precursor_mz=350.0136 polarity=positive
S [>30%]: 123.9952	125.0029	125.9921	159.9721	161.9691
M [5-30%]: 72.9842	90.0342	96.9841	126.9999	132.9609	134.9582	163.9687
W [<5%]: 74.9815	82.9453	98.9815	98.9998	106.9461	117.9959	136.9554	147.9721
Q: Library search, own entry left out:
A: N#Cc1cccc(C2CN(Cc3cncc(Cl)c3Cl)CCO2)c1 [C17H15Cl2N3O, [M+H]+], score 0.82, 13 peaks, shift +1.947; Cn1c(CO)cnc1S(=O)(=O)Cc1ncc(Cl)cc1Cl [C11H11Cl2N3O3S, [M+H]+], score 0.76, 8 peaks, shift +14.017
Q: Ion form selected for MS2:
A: [M+H]+
Q: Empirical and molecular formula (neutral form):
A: C12H13Cl2N3O3S
Q: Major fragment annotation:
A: 159.9721 C6H4Cl2N+, 123.9952 C6H3ClN+, 117.9959 C3H4NO2S+, 96.9841 C5H2Cl+, 90.0342 C6H4N+
Q: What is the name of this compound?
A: N-[(3,5-dichloropyridin-2-yl)methyl]-N,3,5-trimethyl-1,2-oxazole-4-sulfonamide
Q: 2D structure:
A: Cc1noc(C)c1S(=O)(=O)N(C)Cc1ncc(Cl)cc1Cl
Q: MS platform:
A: Bruker timsTOF Pro 2
Q: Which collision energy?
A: 60 eV
Q: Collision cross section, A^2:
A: 171.8
